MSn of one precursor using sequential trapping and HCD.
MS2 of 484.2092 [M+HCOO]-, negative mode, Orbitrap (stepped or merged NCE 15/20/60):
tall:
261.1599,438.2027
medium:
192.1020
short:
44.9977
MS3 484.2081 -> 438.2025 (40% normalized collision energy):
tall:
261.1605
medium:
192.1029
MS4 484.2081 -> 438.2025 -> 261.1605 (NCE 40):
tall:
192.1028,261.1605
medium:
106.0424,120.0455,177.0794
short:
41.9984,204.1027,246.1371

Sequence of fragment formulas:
C25H30N3O7- -(CH2O2)-> C24H28N3O5- -(C9H7NO3)-> C15H21N2O2-
{"formula": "C24H29N3O5", "smiles": "COc1cccc(CNC(=O)C2(C)CCCN(C(=O)Nc3ccc4c(c3)OCCO4)C2)c1", "name": "N1-(2,3-DIHYDRO-1,4-BENZODIOXIN-6-YL)-N3-[(3-METHOXYPHENYL)METHYL]-3-METHYLPIPERIDINE-1,3-DICARBOXAMIDE"}
